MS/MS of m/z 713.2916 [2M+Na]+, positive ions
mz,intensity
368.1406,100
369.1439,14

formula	C18H23N3O2S
instrument	Bruker timsTOF Pro 2
collision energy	40 eV
ccs	259.1
